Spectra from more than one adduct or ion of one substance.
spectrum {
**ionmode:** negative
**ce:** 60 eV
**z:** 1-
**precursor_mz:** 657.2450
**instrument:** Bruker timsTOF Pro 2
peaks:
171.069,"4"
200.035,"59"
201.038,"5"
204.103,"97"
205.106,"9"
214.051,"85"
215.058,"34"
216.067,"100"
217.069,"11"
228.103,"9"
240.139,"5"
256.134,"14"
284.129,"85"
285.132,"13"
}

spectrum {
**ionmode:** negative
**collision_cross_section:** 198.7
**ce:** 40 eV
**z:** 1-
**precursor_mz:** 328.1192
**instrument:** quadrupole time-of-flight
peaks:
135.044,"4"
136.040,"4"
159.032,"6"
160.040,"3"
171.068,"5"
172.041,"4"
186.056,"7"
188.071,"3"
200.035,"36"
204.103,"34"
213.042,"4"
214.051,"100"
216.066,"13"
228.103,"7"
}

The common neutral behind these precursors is 329.1261 from 657.2450 as [2M-H]-, 329.1265 from 328.1192 as [M-H]-.
- Predicted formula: C18H19NO5
- Major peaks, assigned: from the [2M-H]- precursor, 284.129 C17H18NO3-; 256.134 C16H18NO2-; 216.067 C12H10NO3-; 214.051 C12H8NO3-; 204.103 C12H14NO2-
- SMILES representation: O=C(NCc1ccc(C(=O)O)o1)c1cccc(OC2CCCC2)c1
